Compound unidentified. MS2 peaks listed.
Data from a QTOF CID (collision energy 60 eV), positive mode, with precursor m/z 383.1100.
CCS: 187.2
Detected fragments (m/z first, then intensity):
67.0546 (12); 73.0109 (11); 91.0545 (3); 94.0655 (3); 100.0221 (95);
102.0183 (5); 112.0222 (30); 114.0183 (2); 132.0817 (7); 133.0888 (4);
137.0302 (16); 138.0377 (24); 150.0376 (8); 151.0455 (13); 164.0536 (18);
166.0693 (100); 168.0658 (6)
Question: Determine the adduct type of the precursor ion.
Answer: [M+H]+
Question: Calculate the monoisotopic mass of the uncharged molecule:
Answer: 382.1021
Question: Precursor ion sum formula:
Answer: C17H23N2O4S2+
Question: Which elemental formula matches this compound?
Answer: C17H22N2O4S2
Question: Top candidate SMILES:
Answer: COc1ccc(S(=O)(=O)NC2(c3nc(C)cs3)CCCC2)cc1OC
Question: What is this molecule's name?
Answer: 3,4-dimethoxy-N-[1-(4-methyl-1,3-thiazol-2-yl)cyclopentyl]benzene-1-sulfonamide
